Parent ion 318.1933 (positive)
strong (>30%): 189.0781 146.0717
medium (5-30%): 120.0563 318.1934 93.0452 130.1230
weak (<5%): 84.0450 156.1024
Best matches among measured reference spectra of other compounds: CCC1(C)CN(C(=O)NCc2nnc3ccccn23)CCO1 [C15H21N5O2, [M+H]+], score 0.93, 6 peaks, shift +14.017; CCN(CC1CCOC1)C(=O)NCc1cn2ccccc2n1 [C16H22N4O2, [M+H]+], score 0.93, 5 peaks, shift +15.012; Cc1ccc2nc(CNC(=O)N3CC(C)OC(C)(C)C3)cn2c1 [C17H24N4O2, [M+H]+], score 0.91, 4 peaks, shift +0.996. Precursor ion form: [M+H]+. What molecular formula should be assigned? C16H23N5O2. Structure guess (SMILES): c1(C(C)NC(=O)N2CC(C)OCC2CC)nnc2ccccn12. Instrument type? Bruker timsTOF Pro 2. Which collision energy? stepped 20/40/60 eV. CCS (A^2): 178.4.
